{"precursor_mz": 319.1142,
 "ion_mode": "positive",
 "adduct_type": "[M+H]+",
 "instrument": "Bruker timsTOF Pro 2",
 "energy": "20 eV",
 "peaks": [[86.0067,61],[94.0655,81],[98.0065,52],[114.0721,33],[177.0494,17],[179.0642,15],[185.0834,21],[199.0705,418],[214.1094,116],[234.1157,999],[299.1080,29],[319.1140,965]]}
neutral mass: 318.1063
precursor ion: C14H16FN6S+
formula: C14H15FN6S
rdbe: 10
smiles: N#Cc1cnc(NCC2CC(F)CN2Cc2nccs2)cn1
